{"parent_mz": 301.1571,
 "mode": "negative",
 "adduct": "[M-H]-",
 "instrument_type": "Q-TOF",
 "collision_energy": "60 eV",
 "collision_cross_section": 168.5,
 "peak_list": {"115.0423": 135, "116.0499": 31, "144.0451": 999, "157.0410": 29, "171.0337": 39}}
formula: C17H22N2O3
smiles: CCOc1cccc2[nH]cc(CC(=O)N3CCOC(C)C3)c12
name: 2-(4-ethoxy-1H-indol-3-yl)-1-[(2S)-2-methylmorpholin-4-yl]ethan-1-one
